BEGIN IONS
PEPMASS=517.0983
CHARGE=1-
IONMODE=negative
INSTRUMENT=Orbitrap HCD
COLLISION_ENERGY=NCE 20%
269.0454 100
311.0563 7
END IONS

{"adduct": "[M-H]-", "formula": "C24H22O13", "np_class": "Shikimates and Phenylpropanoids; Flavonoids; Flavones", "name": "6''-Malonylcosmosiin", "smiles": "O=C(O)CC(=O)OCC1OC(Oc2cc(O)c3c(=O)cc(-c4ccc(O)cc4)oc3c2)C(O)C(O)C1O"}
